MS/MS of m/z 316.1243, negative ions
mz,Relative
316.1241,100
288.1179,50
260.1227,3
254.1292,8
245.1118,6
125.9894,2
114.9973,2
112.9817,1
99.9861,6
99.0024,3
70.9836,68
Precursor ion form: [M-H]-
What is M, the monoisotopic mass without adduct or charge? 317.1310
Which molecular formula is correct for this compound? C15H19N5OS
Which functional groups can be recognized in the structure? aniline nitrogen; urea; benzene ring; pyrrolidine
Structure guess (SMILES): CN(C)c1cccc(C2CCCN2C(=O)Nc2cnns2)c1
Which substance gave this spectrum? 2-[3-(dimethylamino)phenyl]-N-(1,2,3-thiadiazol-5-yl)pyrrolidine-1-carboxamide
Instrument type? Bruker timsTOF Pro 2
Energy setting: 20/40/60 eV combined
Collision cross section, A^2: 179.8
